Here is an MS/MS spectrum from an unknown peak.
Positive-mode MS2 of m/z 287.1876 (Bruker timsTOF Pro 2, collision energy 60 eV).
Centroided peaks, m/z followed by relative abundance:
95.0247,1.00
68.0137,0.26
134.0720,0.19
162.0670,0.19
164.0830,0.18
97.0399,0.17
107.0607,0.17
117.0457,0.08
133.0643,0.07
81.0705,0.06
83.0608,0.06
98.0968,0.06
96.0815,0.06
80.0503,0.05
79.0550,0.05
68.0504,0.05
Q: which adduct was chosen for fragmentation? [M+H]+. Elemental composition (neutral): C16H22N4O. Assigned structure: C1(c2ncc(C(=O)N3CC4(CCC4)CC3C)c(N)n2)CC1.
